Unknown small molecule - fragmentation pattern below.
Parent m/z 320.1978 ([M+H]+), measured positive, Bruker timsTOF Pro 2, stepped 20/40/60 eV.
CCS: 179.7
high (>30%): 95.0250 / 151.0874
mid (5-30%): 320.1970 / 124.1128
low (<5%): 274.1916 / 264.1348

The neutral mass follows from [M+H]+ as 320.1978 - 1.0073 = 319.1905 Da.
Filtering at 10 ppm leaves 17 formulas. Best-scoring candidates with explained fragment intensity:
C15H30NO4P -2.3 ppm, 100%
C17H25N3O3 +2.9 ppm, 100%
C11H26N7O2P +6.2 ppm, 100%
C10H22FN9O2 +7.8 ppm, 100%
C12H23F2N7O -8.4 ppm, 99%
Equal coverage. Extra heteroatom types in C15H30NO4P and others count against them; C17H25N3O3 stands (+2.9 ppm, RDBE 7).
Consistent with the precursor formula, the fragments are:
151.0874 C8H11N2O+, loss of C9H15NO2
124.1128 C8H14N+, loss of C9H12N2O3
95.0250 C4H3N2O+, loss of C13H23NO2
Fragment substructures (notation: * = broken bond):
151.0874 *C(=O)c1cnn(C(C)(C)C)c1
124.1128 *C1CC2CCCCC2N1*
95.0250 *C(=O)c1cnn(*)c1
Hence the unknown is CC(C)(C)n1cc(C(=O)N2C(C(=O)O)CC3CCCCC32)cn1, corresponding to C17H25N3O3.
